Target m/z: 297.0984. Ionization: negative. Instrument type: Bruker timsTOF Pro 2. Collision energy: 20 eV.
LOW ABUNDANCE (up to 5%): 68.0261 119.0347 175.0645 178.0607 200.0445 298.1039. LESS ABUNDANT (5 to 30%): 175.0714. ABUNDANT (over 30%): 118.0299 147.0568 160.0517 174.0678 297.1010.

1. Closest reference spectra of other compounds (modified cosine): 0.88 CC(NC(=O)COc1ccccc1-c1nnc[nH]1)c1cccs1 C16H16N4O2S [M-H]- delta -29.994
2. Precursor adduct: [M-H]-
3. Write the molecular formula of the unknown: C15H14N4O3
4. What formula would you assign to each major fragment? 174.0678 C9H8N3O-, 160.0517 C8H6N3O-, 118.0299 C7H4NO-
5. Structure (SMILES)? O=C(COc1ccccc1-c1nnc[nH]1)NCc1ccco1
